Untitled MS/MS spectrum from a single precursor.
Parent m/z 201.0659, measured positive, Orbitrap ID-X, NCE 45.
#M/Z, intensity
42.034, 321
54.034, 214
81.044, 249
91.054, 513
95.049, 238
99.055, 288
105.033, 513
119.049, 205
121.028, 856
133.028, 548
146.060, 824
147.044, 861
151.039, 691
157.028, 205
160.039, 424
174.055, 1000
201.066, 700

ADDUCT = [M+H-H2O]+
NEUTRAL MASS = 218.0691
FORMULA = C11H10N2O3
RDBE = 8
SMILES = Cn1cc(Oc2ccccc2C(=O)O)cn1
